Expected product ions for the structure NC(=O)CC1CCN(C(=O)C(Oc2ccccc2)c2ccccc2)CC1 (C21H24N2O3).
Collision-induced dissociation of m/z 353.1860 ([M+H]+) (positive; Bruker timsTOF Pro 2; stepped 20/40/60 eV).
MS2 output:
| m/z | rel. int. | ion |
|---|---|---|
| 81.071 | 2 | C6H9+ |
| 82.066 | 4 | C5H8N+ |
| 91.055 | 7 | C7H7+ |
| 126.092 | 6 | C7H12NO+ |
| 141.103 | 3 | C7H13N2O+ |
| 231.150 | 100 | C14H19N2O+ |
| 259.145 | 17 | C15H19N2O2+ |
Collision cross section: 260.4
